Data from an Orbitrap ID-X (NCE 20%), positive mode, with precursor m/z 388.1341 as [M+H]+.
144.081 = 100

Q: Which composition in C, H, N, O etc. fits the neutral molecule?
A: C19H21N3O4S
Q: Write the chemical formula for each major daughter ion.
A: 144.081 C10H10N+
Q: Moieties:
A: amide; methoxy; sulfonamide; benzene ring; indole
Q: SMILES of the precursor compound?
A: COc1ccc(S(=O)(=O)NCCc2c[nH]c3ccccc23)cc1NC(C)=O
